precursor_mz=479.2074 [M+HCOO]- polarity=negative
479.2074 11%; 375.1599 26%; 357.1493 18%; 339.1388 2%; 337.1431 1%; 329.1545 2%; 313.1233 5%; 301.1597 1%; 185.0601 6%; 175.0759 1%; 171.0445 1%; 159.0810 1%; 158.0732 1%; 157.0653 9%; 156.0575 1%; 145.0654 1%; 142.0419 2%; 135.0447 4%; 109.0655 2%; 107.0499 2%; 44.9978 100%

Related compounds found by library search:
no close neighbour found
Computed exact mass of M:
434.2105
Which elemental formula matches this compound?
C24H31FO6
Compound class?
Hydroxysteroids
Name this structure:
flunisolide
Deduced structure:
CC1(C)OC2CC3C4CC(F)C5=CC(=O)C=CC5(C)C4C(O)CC3(C)C2(C(=O)CO)O1
Instrument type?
Orbitrap ID-X, MSn scans merged into one pseudo-MS2
CE:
stepped or merged NCE 20/30/40/60
